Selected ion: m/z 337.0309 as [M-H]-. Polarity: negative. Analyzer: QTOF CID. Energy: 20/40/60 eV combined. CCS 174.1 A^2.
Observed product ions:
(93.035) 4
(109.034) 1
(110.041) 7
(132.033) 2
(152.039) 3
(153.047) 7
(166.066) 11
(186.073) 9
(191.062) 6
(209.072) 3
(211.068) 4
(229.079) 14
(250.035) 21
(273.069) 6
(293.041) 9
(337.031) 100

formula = C14H11FN2O5S
smiles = NC(=O)c1ccc(NS(=O)(=O)c2ccc(C(=O)O)cc2)c(F)c1
